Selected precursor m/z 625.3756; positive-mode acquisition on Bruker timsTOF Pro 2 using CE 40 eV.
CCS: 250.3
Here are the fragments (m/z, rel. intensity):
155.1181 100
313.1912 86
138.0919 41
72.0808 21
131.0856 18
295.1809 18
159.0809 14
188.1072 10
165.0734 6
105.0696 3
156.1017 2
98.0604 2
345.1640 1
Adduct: [2M+H]+
Neutral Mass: 312.1838
Formula: C19H24N2O2
Groups: amide, lactam, benzene ring
Smiles: Cc1ccc(C=CCC(=O)NCC2CC(=O)N(C3CC3)C2)cc1
